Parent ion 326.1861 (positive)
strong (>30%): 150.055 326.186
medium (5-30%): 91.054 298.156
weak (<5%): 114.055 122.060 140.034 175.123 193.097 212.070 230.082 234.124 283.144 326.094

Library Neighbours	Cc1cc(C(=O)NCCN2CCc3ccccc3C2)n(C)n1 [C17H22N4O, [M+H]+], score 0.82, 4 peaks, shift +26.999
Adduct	[M+H]+
Candidate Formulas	C19H23N3O2 (-0.6 ppm), C16H27ClF3N (+1.3 ppm), C16H24FN3O3 (-4.1 ppm); 13 CHNOPSFCl formulas within 5 ppm
Formula	C19H23N3O2
Neutral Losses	C2H4 (ethylene) to 298.156, C7H8 (toluene) to 234.124
Smiles	c1cccc(CN2CCN(C(=O)c3cccnc3OCC)CC2)c1
Name	(4-benzylpiperazin-1-yl)-(2-ethoxypyridin-3-yl)methanone
Instrument	Orbitrap ID-X
Collision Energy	NCE 20%
